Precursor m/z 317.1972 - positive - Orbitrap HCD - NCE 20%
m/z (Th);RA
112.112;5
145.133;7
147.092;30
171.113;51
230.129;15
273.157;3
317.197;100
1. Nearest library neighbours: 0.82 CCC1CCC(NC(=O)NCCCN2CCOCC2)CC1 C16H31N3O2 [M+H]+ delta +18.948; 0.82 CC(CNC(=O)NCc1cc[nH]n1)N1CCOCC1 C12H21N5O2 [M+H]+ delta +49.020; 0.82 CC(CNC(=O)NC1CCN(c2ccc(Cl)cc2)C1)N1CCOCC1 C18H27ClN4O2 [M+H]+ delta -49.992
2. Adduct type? [M+H]+
3. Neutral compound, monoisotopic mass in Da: 316.1899
4. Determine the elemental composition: C17H24N4O2
5. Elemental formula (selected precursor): C17H25N4O2+
6. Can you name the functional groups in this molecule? tertiary amine, urea, benzene ring, indole, morpholine
7. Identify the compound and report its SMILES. Cn1cc(NC(=O)NCCCN2CCOCC2)c2ccccc21
